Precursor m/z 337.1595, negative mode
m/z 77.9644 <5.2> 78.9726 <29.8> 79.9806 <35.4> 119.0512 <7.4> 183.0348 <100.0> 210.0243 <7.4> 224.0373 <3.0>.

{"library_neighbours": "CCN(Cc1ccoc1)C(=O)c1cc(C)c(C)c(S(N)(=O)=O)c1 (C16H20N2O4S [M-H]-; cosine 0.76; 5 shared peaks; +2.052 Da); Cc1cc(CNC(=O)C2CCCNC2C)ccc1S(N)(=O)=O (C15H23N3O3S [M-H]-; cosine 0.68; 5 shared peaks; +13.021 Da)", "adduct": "[M-H]-", "formula": "C17H26N2O3S", "fragments": "183.0348 C8H9NO2S-; 79.9806 H2NO2S-; 78.9726 HNO2S-", "groups": "amide; sulfonamide; benzene ring", "smiles": "Cc1cc(C)c(S(N)(=O)=O)cc1C(=O)N(CCC(C)C)C1CC1", "instrument": "Bruker timsTOF Pro 2", "collision_energy": "60 eV", "ccs": "188.8"}
